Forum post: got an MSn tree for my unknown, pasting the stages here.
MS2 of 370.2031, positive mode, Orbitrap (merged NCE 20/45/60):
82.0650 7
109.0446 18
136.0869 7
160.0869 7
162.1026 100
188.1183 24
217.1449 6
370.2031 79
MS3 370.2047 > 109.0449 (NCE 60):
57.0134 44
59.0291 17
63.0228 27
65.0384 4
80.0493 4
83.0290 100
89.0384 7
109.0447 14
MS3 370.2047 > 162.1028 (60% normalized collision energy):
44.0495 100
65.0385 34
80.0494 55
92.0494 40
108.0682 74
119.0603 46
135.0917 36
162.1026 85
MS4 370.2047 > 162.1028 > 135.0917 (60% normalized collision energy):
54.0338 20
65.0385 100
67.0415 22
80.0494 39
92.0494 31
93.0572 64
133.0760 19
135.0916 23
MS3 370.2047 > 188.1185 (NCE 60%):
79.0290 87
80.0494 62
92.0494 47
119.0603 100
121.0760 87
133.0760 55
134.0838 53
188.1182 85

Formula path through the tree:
C20H25FN5O+ -(C13H19N5O)-> C7H6F+
C20H25FN5O+ -(C11H13FN2O)-> C9H12N3+ -(CHN)-> C8H11N2+
C20H25FN5O+ -(C9H11FN2O)-> C11H14N3+
Adduct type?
[M+H]+
Deduce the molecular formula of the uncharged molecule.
C20H24FN5O
What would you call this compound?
2-[4-(6-cyclopropylpyridazin-3-yl)piperazin-1-yl]-N-[(4-fluorophenyl)methyl]acetamide
Please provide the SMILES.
O=C(CN1CCN(c2ccc(C3CC3)nn2)CC1)NCc1ccc(F)cc1
